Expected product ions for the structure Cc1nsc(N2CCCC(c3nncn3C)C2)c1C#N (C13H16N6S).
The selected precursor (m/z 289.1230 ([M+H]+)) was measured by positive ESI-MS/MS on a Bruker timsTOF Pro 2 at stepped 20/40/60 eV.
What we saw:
strong (>30%): 165.114 [C8H13N4+] 289.123 [C13H17N6S+]
medium (5-30%): 108.056 [C5H6N3+] 110.072 [C5H8N3+] 122.071 [C6H8N3+] 125.017 [C5H5N2S+] 136.087 [C7H10N3+] 137.085 138.103 [C7H12N3+] 166.044 [C7H8N3S+]
weak (<5%): 83.991 96.986 97.064 [C4H7N3+] 123.079 [C6H9N3+] 134.072 [C7H8N3+] 150.103 [C8H12N3+]
CCS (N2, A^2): 164.8
